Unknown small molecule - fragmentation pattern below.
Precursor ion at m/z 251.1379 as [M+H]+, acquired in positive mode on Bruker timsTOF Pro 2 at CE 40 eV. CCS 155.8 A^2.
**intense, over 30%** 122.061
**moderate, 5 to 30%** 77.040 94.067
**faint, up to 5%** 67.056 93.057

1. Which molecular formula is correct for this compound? C13H18N2O3
2. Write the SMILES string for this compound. Cc1ccc(C(=O)NC(C)(C(=O)O)C2CC2)n1C
